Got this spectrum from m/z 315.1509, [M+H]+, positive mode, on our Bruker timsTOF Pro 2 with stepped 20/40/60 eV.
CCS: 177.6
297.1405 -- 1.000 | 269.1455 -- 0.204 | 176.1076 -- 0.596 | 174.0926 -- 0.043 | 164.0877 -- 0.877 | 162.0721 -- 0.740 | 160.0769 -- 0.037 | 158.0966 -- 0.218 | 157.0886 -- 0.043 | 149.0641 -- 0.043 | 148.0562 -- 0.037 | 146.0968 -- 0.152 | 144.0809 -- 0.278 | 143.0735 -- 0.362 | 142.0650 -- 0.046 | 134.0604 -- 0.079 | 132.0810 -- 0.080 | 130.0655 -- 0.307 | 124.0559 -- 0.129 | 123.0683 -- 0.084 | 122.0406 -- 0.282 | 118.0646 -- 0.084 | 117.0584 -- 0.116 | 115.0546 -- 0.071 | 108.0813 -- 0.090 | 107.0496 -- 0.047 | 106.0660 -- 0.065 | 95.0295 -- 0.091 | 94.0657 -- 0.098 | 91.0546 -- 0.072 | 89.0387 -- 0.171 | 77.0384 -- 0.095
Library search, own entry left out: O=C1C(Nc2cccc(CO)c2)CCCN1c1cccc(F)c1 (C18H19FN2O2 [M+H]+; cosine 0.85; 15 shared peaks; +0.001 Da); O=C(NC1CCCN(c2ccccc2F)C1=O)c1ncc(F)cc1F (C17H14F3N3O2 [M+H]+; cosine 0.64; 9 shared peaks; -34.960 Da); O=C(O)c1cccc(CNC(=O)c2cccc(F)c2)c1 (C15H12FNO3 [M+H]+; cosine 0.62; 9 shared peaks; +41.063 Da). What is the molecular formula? C18H19FN2O2. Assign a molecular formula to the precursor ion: C18H20FN2O2+. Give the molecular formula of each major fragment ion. 297.1405 C18H18FN2O+, 164.0877 C10H11FN+, 162.0721 C10H9FN+. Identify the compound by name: 1-(2-fluorophenyl)-3-{[3-(hydroxymethyl)phenyl]amino}piperidin-2-one. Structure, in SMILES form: O=C1C(Nc2cccc(CO)c2)CCCN1c1ccccc1F.
